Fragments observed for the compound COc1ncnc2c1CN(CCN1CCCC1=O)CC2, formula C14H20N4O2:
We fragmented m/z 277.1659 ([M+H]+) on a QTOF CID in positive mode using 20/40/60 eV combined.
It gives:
strong (>30%): 112.0761 277.1666
medium (5-30%): 137.0715 84.0809 69.0336 96.0445
weak (<5%): 141.1030 149.0713 68.0497
